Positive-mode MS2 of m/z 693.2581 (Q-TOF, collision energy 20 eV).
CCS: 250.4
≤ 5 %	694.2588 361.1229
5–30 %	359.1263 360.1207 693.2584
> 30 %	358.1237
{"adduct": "[2M+Na]+", "formula": "C13H25N3O3S2"}
